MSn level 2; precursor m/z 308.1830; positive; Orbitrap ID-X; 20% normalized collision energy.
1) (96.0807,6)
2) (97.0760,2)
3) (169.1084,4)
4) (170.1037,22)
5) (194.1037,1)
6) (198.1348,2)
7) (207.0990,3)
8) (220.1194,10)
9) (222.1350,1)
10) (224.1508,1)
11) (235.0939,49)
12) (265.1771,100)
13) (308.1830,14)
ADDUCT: [M+H]+
CANDIDATE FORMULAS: C13H21N7O2 (+0.2 ppm), C18H23F2NO (+3.1 ppm), C18H26FNS (-4.2 ppm); 8 CHNOPSFCl formulas within 5 ppm
FORMULA: C13H21N7O2
NEUTRAL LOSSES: CHNO (isocyanic acid) to 265.1771, C4H11N (diethylamine) to 235.0939
SMILES: CCN(CC)C(=O)CN(C#N)c1nc(OC)nc(N(C)C)n1
